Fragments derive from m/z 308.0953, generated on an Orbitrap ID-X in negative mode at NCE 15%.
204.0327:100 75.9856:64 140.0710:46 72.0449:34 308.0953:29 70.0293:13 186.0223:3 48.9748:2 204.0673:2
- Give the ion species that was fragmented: [M-H]-
- Formula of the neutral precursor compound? C15H19NO4S
- Suggested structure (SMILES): CC(O)(CNS(=O)(=O)CCc1ccccc1)c1ccco1
